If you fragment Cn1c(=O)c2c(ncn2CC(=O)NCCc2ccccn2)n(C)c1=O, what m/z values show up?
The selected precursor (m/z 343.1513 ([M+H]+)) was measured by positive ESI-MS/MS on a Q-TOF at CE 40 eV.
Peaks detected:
78.0339 57
94.0654 22
106.0655 999
109.0399 30
123.0921 36
136.0508 42
163.0871 41
193.0726 437
221.0671 42
CCS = 176.3
